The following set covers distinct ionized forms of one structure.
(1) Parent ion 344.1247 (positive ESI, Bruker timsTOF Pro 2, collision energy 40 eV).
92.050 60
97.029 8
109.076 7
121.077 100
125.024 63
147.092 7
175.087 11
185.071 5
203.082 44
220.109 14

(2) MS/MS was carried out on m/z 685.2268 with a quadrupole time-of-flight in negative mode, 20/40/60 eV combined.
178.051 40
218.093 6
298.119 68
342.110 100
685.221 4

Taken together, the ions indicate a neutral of 343.1174 from 344.1247 as [M+H]+, 343.1170 from 685.2268 as [2M-H]-.
Suggest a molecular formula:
C17H17N3O5
For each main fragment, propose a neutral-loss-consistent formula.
from the [M+H]+ precursor, 220.109 C11H14N3O2+, 203.082 C11H11N2O2+, 125.024 C6H5O3+, 121.077 C7H9N2+, 92.050 C6H6N+
Connectivity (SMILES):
O=C(O)c1ccc(CNC(=O)C2CC(=O)N(Cc3ccccn3)C2)o1
